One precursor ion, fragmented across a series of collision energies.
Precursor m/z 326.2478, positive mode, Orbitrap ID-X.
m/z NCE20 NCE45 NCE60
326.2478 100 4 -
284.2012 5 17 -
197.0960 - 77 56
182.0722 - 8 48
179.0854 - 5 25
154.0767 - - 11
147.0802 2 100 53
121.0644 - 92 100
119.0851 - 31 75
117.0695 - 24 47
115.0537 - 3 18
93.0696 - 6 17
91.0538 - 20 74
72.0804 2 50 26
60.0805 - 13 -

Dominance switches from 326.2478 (C22H32NO+) to 121.0644 (C8H9O+) across the collision energy range.
Question: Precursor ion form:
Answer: [M+H]+
Question: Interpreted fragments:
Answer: 284.2012 C19H26NO+, 197.0960 C14H13O+, 182.0722 C13H10O+, 179.0854 C14H11+, 154.0767 C12H10+, 147.0802 C10H11O+, 121.0644 C8H9O+, 119.0851 C9H11+
Question: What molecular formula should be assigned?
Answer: C22H31NO
Question: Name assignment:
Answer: tolterodine
Question: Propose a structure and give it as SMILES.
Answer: c1cccc(C(CCN(C(C)C)C(C)C)c2cc(C)ccc2O)c1
